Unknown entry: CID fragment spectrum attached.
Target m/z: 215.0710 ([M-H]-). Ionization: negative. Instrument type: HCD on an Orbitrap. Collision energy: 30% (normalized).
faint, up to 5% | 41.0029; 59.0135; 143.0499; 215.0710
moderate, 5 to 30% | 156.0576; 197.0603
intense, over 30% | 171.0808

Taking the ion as [M-H]-, the neutral mass is 215.0710 + 1.0073 = 216.0783 Da.
Got 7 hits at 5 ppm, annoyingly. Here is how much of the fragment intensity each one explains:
C13H12O3 -1.7 ppm, 100%
C8H13ClN4O +2.3 ppm, 2%
C5H14ClFN4O2 -3.0 ppm, 17%
C7H13N4O2P +3.1 ppm, 12%
C8H12F4O2 +4.3 ppm, 3%
The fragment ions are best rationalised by C13H12O3 (delta -1.7 ppm, RDBE 8).
Proposed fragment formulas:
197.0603 C13H9O2-, loss of water (H2O)
171.0808 C12H11O-, loss of carbon dioxide (CO2)
156.0576 C11H8O-, loss of C2H3O2
Which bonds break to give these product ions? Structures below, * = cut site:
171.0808 *CCc1ccc2ccccc2c1O
156.0576 *Cc1ccc2ccccc2c1O
Top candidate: 3-(1-hydroxynaphthalen-2-yl)propanoic acid, C13H12O3, SMILES O=C(O)CCc1ccc2ccccc2c1O
